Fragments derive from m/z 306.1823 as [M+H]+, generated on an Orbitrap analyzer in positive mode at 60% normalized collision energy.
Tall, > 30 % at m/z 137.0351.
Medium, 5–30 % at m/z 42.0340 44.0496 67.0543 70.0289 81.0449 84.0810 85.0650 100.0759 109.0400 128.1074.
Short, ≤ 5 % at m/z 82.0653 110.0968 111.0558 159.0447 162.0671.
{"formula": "C16H23N3O3", "smiles": "CC(C)Oc1ncccc1NC(=O)N1CCOCC2(CC2)C1"}
